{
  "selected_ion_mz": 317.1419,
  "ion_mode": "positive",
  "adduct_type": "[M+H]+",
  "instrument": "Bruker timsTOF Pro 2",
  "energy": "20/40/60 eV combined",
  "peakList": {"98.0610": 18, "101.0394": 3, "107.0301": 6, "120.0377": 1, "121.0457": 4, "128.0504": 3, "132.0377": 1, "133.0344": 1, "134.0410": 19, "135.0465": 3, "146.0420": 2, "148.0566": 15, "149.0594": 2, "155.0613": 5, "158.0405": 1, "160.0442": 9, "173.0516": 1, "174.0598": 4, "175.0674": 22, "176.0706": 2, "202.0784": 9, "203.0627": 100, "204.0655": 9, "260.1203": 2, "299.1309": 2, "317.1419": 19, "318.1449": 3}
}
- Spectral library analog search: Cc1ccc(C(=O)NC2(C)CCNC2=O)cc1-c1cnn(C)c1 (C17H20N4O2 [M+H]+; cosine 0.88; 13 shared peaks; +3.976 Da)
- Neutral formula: C16H17FN4O2
- Annotated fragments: 203.0627 C11H8FN2O+, 202.0784 C11H9FN3+, 175.0674 C10H8FN2+, 160.0442 C9H5FN2+, 148.0566 C9H7FN+, 134.0410 C8H5FN+, 107.0301 C7H4F+, 98.0610 C5H8NO+
- Predicted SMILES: Cn1cc(-c2ccc(F)c(C(=O)NC3(C)CCNC3=O)c2)cn1
